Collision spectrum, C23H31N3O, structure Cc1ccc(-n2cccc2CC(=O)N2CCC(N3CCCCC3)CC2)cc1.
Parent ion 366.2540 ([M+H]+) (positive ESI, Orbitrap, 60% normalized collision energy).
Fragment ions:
strong (>30%): 84.080 170.096 198.091
medium (5-30%): 55.054 56.049 86.096 155.072
weak (<5%): 143.085 154.065 183.068 184.112
